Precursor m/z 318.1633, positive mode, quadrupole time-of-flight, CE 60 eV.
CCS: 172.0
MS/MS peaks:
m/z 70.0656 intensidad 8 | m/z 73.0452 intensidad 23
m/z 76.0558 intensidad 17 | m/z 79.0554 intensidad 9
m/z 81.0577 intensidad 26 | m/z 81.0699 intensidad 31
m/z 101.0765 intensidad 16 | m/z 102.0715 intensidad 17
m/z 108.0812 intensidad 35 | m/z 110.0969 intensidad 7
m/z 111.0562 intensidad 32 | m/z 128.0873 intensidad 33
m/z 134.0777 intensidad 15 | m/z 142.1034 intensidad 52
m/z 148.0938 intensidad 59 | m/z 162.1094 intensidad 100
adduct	[M+H]+
neutral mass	317.1551
precursor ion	C14H22F2N3O3+
fragments	162.1094 C8H14F2N+, 148.0938 C7H12F2N+, 142.1034 C8H13FN+, 128.0873 C7H11FN+, 108.0812 C7H10N+
formula	C14H21F2N3O3
rdbe	5
groups	amide; piperidine
smiles	CCc1noc(COCC(=O)N2CC(C)C(F)(F)C(C)C2)n1
